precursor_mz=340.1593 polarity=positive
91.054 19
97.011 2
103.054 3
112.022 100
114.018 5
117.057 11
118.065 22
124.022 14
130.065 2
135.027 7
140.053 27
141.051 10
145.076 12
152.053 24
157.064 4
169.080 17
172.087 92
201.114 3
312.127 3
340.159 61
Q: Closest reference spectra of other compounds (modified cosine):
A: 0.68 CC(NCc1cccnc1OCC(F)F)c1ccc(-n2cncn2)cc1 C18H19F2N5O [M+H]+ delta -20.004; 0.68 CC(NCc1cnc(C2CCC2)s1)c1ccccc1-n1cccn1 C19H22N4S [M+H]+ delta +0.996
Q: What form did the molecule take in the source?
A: [M+H]+
Q: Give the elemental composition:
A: C18H21N5S
Q: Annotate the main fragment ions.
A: 172.087 C10H10N3+, 140.053 C7H10NS+, 112.022 C5H6NS+
Q: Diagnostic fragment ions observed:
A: 91.054 = benzyl/tropylium
Q: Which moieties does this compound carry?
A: secondary amine; benzene ring; thiazole
Q: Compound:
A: [(2-cyclobutyl-1,3-thiazol-5-yl)methyl]({1-[4-(1H-1,2,4-triazol-1-yl)phenyl]ethyl})amine
Q: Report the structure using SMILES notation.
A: CC(NCc1cnc(C2CCC2)s1)c1ccc(-n2cncn2)cc1
Q: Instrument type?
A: Bruker timsTOF Pro 2
Q: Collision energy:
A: stepped 20/40/60 eV
Q: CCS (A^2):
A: 172.9
